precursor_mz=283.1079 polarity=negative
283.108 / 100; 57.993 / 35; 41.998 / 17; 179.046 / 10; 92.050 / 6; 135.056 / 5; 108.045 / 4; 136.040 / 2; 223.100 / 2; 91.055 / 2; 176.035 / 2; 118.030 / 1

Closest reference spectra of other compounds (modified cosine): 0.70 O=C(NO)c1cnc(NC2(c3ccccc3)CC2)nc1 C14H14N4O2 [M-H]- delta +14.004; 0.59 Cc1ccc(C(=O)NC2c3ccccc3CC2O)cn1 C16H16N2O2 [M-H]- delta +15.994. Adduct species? [M-H]-. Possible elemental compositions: C9H13FN8O2 (+2.2 ppm), C16H16N2O3 (-3.2 ppm), C7H18FN6O3P (-3.6 ppm), C9H21FN4OS2 (+3.9 ppm); 15 CHNOPSFCl formulas within 5 ppm. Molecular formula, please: C16H16N2O3. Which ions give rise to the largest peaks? 179.046 C8H7N2O3-; 135.056 C7H7N2O-; 92.050 C6H6N-; 57.993 CNO2-; 41.998 CNO-. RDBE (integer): 10. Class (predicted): Benzenoids > Benzene and substituted derivatives > Benzoic acids and derivatives. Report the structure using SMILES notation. O=C(NO)c1cccc(C(=O)NCCc2ccccc2)c1. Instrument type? Orbitrap ID-X. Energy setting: NCE 20/30/60 merged.
